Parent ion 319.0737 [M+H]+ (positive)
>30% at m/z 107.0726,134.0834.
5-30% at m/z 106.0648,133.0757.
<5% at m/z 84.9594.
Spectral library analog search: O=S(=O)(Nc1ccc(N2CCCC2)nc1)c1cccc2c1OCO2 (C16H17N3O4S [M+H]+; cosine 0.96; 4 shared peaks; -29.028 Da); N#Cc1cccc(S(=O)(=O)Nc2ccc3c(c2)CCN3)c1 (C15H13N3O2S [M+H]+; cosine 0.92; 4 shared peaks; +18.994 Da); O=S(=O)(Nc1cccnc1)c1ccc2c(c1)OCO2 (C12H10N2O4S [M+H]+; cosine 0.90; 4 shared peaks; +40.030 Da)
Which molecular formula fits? C15H14N2O4S
Best-matching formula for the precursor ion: C15H15N2O4S+
Which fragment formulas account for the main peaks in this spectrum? 134.0834 C8H10N2+, 133.0757 C8H9N2+, 107.0726 C7H9N+, 106.0648 C7H8N+
Tentative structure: O=S(=O)(Nc1cnc2c(c1)CCC2)c1cccc2c1OCO2
Instrument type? Orbitrap ID-X
Energy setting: 60% (normalized)
